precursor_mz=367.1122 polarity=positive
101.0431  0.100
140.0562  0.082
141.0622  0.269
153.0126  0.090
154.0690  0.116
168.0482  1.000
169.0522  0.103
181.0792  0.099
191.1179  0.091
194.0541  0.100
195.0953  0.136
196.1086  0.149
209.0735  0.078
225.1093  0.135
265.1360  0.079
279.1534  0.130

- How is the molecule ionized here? [M+Na]+
- Theoretical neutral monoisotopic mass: 344.1228
- Elemental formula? C15H24N2O3S2
- Putative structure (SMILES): CCCN(C(=O)c1csc(C(C)(C)C)n1)C1CCS(=O)(=O)C1
- What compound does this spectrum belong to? 2-tert-butyl-N-(1,1-dioxo-1lambda6-thiolan-3-yl)-N-propyl-1,3-thiazole-4-carboxamide
- Instrument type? Bruker timsTOF Pro 2
- Collision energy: 60 eV
- CCS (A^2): 189.3
